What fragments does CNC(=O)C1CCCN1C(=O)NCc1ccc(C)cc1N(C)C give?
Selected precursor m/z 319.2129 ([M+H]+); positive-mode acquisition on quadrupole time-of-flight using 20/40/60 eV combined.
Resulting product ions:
70.0658 (4, C4H8N+), 79.0550 (3), 105.0704 (7, C8H9+), 118.0653 (4, C8H8N+), 129.1027 (21, C6H13N2O+), 132.0812 (14, C9H10N+), 133.0886 (9, C9H11N+), 148.1126 (100, C10H14N+), 155.0820 (3, C7H11N2O2+), 191.1184 (46, C11H15N2O+)
